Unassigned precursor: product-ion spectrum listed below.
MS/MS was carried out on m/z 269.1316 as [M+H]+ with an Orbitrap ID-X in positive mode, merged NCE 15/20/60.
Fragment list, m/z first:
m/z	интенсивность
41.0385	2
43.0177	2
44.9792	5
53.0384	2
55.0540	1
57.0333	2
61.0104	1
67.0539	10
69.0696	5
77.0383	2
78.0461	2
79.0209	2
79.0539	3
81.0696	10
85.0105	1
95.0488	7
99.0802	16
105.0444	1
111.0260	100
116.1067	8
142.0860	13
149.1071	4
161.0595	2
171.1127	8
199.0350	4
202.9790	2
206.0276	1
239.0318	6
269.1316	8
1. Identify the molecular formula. C13H20N2O2S
2. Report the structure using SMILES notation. Cc1ccsc1CNC(=O)NCC1CCOCC1
